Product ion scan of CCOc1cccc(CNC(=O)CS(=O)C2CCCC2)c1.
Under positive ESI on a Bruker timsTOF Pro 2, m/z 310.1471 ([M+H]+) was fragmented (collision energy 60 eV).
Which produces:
strong (>30%): 77.0389 [C6H5+] 91.0549 [C7H7+] 107.0500 [C7H7O+]
medium (5-30%): 79.0545 [C6H7+] 121.0657 [C8H9O+] 135.0814 [C9H11O+]
weak (<5%): 65.0392 [C5H5+] 105.0706 [C8H9+]
